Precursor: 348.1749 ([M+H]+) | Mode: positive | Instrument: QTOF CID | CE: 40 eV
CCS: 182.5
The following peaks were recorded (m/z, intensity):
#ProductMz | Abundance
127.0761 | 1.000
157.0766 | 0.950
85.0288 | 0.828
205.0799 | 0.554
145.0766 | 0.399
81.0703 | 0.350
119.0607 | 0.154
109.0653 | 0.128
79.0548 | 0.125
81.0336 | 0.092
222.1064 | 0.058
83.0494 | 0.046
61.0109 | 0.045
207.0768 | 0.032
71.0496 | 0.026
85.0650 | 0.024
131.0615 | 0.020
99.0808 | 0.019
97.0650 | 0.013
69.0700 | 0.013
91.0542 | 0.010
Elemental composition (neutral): C18H25N3O2S
SMILES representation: CSCCC(NC(=O)CCC1CCCO1)c1nc2ccccc2[nH]1
